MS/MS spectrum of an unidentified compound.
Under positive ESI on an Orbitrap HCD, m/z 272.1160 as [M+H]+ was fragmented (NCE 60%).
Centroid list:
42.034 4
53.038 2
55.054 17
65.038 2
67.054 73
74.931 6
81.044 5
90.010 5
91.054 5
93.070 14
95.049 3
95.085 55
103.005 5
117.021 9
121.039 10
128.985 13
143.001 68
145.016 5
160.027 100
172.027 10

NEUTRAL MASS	271.1088
PRECURSOR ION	C12H19ClN3O2+
FRAGMENTS	172.027 C6H7ClN3O+, 160.027 C5H7ClN3O+, 143.001 C5H4ClN2O+, 128.985 C4H2ClN2O+, 95.085 C7H11+, 93.070 C7H9+, 67.054 C5H7+, 55.054 C4H7+
FORMULA	C12H18ClN3O2
RDBE	5
GROUPS	alcohol, methoxy, pyrimidine, aryl chloride
SMILES	COc1ncc(Cl)c(NCC2(O)CCCCC2)n1
